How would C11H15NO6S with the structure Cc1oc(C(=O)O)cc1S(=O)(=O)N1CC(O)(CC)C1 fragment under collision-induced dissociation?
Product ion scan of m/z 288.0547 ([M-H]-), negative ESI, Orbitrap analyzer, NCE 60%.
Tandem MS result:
63.0235 51 C5H3-
63.9619 68 O2S-
81.0340 999 C5H5O-
144.9959 33 C5H5O3S-
